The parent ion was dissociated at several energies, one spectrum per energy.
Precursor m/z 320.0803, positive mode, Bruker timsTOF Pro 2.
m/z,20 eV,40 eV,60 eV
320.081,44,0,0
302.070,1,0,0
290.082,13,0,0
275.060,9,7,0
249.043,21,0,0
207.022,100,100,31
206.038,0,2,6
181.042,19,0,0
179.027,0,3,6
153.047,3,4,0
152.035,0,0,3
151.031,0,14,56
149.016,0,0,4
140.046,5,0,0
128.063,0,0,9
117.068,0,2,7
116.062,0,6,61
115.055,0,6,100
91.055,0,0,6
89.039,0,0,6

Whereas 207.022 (C11H8ClO2+) is the most intense fragment under gentle conditions, 115.055 (C9H7+) prevails under harsh ones.
What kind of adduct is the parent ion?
[M+H]+
Assign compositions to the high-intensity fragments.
207.022 C11H8ClO2+; 181.042 C10H10ClO+; 151.031 C9H8Cl+; 116.062 C9H8+; 115.055 C9H7+
Which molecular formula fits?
C15H14ClN3O3
Output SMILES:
CCc1nonc1NC(=O)c1oc2cc(C)c(Cl)cc2c1C
